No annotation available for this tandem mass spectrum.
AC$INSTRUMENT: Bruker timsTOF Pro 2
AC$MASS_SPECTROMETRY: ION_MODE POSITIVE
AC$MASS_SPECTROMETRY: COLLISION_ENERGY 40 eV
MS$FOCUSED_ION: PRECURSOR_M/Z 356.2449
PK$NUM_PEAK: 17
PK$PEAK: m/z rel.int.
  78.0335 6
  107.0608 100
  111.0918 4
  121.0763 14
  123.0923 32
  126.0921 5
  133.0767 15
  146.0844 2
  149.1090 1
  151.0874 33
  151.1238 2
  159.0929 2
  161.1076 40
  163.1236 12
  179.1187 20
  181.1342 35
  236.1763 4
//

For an [M+H]+ ion, the uncharged species has mass 356.2449 - 1.0073 = 355.2376 Da.
19 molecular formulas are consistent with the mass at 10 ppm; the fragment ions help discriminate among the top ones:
C20H29N5O +1.2 ppm, 100%
C17H30FN5O2 -2.1 ppm, 100%
C18H34N3O2P -3.5 ppm, 99%
C19H34ClN3O -4.0 ppm, 82%
C17H33N5OS -8.3 ppm, 99%
Parsimony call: C20H29N5O (+1.2 ppm, RDBE 9) beats C17H30FN5O2, which covers the fragments equally but needs more heteroatom kinds.
Subformula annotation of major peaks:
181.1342 C10H17N2O+, loss of C10H13N3
179.1187 C10H15N2O+, loss of C10H15N3
161.1076 C10H13N2+, loss of C10H17N3O
151.0874 C8H11N2O+, loss of C12H19N3
133.0767 C8H9N2+, loss of C12H21N3O
123.0923 C7H11N2+, loss of C13H19N3O
107.0608 C6H7N2+, loss of C14H23N3O
Confirmed: Cc1nn(C)c(C)c1C1OCCC1NC1CCN(c2ccccn2)CC1 (C20H29N5O).
